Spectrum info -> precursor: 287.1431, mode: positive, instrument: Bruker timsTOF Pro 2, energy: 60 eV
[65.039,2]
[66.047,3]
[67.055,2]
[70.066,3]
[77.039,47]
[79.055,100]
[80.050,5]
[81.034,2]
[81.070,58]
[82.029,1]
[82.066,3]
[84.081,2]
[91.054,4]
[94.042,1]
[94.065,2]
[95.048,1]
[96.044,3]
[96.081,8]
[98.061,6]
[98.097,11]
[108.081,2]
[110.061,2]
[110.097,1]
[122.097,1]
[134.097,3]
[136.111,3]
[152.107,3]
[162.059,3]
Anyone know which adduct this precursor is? [M+H]+. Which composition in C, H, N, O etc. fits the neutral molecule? C13H22N2O3S. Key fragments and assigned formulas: 98.097 C6H12N+; 98.061 C5H8NO+; 96.081 C6H10N+; 91.054 C7H7+; 81.070 C6H9+; 80.050 C5H6N+; 79.055 C6H7+; 77.039 C6H5+. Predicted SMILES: NS(=O)(=O)CC1CCCN(C(=O)C2CC2C2CC2)C1. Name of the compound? {1-[(1R,2S)-[1,1'-bi(cyclopropane)]-2-carbonyl]piperidin-3-yl}methanesulfonamide.
